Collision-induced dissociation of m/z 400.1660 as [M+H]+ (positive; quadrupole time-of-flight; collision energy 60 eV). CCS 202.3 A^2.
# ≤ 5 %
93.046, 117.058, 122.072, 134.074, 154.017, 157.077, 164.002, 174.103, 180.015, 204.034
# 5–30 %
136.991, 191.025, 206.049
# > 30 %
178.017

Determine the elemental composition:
C19H22ClN7O
Assigned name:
4-[(3R)-3-[(3-chloro-5-cyanopyridin-2-yl)amino]pyrrolidin-1-yl]-N,N,5,6-tetramethylpyrimidine-2-carboxamide
Resolved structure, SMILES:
Cc1nc(C(=O)N(C)C)nc(N2CCC(Nc3ncc(C#N)cc3Cl)C2)c1C
